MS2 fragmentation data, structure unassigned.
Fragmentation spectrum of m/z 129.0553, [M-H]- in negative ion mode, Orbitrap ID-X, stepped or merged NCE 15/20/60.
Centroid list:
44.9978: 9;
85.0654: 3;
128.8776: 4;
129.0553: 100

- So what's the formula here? C6H10O3
- Structure, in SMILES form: CC(C)CC(=O)C(=O)O
- Best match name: 4-methyl-2-oxopentanoic acid
- Where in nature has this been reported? Homo sapiens
